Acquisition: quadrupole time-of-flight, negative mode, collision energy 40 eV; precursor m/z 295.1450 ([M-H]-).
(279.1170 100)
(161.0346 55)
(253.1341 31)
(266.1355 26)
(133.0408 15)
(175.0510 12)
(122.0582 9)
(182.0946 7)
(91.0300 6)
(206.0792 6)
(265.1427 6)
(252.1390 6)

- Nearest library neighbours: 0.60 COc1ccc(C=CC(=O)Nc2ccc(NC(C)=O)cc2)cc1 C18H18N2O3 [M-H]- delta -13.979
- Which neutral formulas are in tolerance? C18H20N2O2 (-0.7 ppm), C13H20F4N2O (+3.7 ppm), C16H25O3P (-6.3 ppm), C12H25ClN2O4 (+6.7 ppm); 24 CHNOPSFCl formulas within 10 ppm
- Neutral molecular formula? C18H20N2O2
- SMILES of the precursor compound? CCCc1cccc(CNc2ccc3c(c2)OCC(=O)N3)c1
